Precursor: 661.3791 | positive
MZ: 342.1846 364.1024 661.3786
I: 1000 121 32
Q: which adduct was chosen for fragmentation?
[2M+Na]+
What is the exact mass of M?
319.1948
Molecular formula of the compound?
C19H26FNO2
Which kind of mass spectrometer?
Bruker timsTOF Pro 2
Which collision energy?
20 eV
Collision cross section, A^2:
247.0
